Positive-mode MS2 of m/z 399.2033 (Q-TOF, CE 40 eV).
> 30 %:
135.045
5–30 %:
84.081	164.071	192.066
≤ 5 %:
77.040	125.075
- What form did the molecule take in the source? [M+H]+
- Provide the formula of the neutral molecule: C21H26N4O4
- Anyone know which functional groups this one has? amide; methoxy; benzene ring; piperidine
- Give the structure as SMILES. COc1ccccc1C(=O)NCC(=O)N1CCCCC1c1nnc(C2CCC2)o1
